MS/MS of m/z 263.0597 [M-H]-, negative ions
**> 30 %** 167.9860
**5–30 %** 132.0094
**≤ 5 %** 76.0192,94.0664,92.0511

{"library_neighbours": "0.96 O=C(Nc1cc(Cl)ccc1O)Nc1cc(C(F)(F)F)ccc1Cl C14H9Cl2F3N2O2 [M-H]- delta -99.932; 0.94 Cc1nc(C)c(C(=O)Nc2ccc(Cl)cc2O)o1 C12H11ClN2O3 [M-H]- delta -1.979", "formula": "C13H13ClN2O2", "smiles": "O=C(Nc1ccc(Cl)cc1O)C1(C#N)CCCC1", "instrument": "Bruker timsTOF Pro 2", "collision_energy": "40 eV", "ccs": "158.5"}
